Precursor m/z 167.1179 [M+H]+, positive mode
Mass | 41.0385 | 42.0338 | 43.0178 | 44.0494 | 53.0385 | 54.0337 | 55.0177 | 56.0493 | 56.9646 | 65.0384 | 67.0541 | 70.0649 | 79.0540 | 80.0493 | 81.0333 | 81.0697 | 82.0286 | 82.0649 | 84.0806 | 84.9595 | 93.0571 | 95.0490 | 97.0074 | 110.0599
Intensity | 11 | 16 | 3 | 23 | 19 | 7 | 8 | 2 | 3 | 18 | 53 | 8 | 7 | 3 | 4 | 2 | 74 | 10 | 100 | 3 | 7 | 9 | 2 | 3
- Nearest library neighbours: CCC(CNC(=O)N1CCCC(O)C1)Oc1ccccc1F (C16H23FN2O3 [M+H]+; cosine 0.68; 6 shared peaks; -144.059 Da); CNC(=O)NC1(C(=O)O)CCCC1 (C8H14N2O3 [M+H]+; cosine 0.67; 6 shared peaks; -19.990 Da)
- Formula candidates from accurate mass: C9H14N2O (+0.1 ppm)
- Which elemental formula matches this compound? C9H14N2O
- Any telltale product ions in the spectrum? 70.0649 = pyrrolinium (proline/pyrrolidine immonium)
- Which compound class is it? Organonitrogen compounds / Amines
- What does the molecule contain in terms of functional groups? tertiary amine, pyrrolidine
- Structure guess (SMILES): Cc1cc(C2CCCN2C)on1
- Instrument: Orbitrap ID-X
- Which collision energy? NCE 60
